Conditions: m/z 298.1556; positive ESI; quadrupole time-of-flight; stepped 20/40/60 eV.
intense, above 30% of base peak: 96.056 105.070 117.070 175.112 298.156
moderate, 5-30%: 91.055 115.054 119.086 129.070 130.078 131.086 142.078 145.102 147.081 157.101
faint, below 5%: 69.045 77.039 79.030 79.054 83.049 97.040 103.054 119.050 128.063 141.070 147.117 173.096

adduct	[M+H]+
formula	C17H19N3O2
smiles	Cc1ccc(C2(C(=O)Nc3cnccn3)CCOCC2)cc1
